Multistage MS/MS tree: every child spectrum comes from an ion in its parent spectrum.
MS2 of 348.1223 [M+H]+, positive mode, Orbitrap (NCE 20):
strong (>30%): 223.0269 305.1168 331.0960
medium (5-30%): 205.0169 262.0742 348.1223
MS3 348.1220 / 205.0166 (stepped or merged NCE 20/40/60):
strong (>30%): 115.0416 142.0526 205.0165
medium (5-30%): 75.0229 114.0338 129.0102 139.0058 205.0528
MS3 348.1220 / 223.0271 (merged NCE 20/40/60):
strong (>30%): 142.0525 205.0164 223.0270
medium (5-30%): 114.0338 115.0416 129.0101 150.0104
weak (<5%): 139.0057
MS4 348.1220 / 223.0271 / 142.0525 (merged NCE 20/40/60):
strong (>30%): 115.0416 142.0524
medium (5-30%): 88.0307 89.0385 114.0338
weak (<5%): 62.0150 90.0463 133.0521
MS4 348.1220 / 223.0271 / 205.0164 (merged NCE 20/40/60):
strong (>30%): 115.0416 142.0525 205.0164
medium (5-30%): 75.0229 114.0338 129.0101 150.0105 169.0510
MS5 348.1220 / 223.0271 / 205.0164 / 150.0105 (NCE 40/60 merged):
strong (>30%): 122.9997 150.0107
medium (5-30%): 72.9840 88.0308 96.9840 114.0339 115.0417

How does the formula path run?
C16H19ClN5O2+, minus C6H13N3O gives C10H6ClN2O+
1. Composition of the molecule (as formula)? C16H18ClN5O2
2. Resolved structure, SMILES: NC(=O)N1CCCN(C(=O)c2ccn(-c3ccc(Cl)cc3)n2)CC1
